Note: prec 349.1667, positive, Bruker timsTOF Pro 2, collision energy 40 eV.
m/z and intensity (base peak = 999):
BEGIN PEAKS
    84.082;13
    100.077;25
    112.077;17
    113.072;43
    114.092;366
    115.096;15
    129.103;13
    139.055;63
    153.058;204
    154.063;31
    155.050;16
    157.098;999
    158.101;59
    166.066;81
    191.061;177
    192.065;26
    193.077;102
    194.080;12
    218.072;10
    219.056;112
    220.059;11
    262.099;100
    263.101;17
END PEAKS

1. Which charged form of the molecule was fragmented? [M+H]+
2. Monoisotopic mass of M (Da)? 348.1586
3. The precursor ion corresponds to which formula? C20H21N4O2+
4. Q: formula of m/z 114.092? C6H12NO+
5. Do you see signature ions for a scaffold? 100.077 = methylene-morpholinium
6. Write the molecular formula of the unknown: C20H20N4O2
7. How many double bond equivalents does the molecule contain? 13
8. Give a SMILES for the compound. N#Cc1nc(-c2cccc3ccccc23)oc1NCCN1CCOCC1
9. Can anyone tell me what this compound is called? 5-{[2-(morpholin-4-yl)ethyl]amino}-2-(naphthalen-1-yl)-1,3-oxazole-4-carbonitrile
